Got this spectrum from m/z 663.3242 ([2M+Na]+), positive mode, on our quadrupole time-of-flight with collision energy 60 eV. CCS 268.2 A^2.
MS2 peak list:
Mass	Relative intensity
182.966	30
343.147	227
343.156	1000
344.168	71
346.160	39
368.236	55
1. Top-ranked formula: C16H24N4OS
2. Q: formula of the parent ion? C32H48N8NaO2S2+
